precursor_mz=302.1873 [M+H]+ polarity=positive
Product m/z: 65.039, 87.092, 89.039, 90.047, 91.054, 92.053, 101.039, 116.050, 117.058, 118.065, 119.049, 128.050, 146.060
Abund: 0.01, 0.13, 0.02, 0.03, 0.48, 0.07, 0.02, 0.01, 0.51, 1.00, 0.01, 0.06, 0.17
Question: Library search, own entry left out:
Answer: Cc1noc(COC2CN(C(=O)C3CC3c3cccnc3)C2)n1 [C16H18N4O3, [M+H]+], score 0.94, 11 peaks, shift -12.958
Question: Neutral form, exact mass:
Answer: 301.1790
Question: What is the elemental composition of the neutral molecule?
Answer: C17H23N3O2
Question: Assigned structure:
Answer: CC(C)C(=O)N1CCN(C(=O)C2CC2c2cccnc2)CC1
Question: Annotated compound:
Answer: 2-methyl-1-{4-[2-(pyridin-3-yl)cyclopropanecarbonyl]piperazin-1-yl}propan-1-one
Question: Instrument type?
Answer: Bruker timsTOF Pro 2
Question: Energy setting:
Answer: 60 eV
Question: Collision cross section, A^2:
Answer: 170.7
